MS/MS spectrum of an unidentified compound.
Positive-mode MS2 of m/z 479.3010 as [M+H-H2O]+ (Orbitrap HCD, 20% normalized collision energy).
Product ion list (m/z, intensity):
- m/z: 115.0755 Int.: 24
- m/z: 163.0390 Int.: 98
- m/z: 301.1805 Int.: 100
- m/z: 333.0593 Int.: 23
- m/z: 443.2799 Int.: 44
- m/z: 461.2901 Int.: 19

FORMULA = C27H44O8
SMILES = C12(C)CC(O)C(O)CC1C(=O)C=C1C2CCC2(C)C(C(C)(O)C(O)CCC(C)(O)CO)CCC12O
REPORTED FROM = Vitex glabrata, Chenopodium quinoa and others
